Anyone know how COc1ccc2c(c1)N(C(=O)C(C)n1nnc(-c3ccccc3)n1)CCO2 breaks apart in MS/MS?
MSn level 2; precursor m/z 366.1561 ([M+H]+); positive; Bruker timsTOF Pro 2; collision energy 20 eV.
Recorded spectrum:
strong (>30%): 220.0974 [C12H14NO3+]
medium (5-30%): 145.0766 310.1552 164.0709 [C9H10NO2+] 192.1027 [C11H14NO2+] 338.1503 267.1133 366.1561 [C19H20N5O3+] 104.0497 [C7H6N+]
weak (<5%): 162.0920 [C10H12NO+] 190.0866 [C11H12NO2+] 280.0979 147.0667 [C7H7N4+] 207.1131 235.1076 203.0827 217.0976 192.0660 [C10H10NO3+]
CCS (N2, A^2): 189.1
